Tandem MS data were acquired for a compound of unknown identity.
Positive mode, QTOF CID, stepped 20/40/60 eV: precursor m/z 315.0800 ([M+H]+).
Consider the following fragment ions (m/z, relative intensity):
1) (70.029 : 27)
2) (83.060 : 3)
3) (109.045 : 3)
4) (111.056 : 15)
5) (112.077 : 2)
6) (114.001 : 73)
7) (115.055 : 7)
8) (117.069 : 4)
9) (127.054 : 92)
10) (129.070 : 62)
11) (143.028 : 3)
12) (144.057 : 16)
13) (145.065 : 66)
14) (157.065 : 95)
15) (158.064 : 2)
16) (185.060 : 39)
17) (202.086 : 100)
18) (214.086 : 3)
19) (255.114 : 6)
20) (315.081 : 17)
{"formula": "C16H14N2O3S", "smiles": "O=C(COc1ccc2ccccc2c1)NCc1csc(=O)[nH]1"}
